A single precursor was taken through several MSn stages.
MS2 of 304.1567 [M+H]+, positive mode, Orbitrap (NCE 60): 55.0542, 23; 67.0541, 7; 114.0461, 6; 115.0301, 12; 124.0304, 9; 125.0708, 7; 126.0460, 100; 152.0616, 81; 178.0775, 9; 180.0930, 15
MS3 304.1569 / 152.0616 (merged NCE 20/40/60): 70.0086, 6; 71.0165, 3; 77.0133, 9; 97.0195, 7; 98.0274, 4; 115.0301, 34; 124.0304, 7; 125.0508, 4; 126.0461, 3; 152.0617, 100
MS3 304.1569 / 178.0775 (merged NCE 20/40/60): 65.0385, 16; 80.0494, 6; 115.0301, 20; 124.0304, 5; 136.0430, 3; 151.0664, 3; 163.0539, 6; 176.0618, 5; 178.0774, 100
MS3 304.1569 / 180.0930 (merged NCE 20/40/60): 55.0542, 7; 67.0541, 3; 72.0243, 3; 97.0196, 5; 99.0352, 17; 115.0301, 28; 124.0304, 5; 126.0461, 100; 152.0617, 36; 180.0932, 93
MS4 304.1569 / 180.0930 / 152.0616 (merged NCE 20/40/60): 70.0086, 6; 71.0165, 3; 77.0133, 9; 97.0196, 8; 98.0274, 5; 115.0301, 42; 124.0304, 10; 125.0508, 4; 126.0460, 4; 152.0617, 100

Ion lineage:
C15H19FN5O+, minus C8H12N2O gives C7H7FN3+
C15H19FN5O+, minus C6H10N2O gives C9H9FN3+
C15H19FN5O+, minus C6H8N2O gives C9H11FN3+, minus C2H4 gives C7H7FN3+
Predicted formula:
C15H18FN5O
SMILES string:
CCc1cnc(OC2CCN(c3ncc(F)cn3)CC2)nc1
